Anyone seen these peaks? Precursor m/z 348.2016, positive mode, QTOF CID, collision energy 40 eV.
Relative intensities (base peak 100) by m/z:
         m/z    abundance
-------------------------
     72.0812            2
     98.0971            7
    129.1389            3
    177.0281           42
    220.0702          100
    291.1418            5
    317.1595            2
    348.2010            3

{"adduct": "[M+H]+", "neutral_mass": "347.1933", "precursor_ion": "C15H25F3N5O+", "fragments": "220.0702 C8H9F3N3O+, 177.0281 C6H4F3N2O+, 129.1389 C7H17N2+, 98.0971 C6H12N+", "formula": "C15H24F3N5O", "rdbe": "5", "groups": "amide; tertiary amine; piperazine; pyrazole; trifluoromethyl", "name": "1-methyl-3-(trifluoromethyl)-N-[2-(3,3,4-trimethylpiperazin-1-yl)ethyl]-1H-pyrazole-5-carboxamide", "smiles": "C(CN1CCN(C)C(C)(C)C1)NC(=O)c1cc(C(F)(F)F)nn1C"}
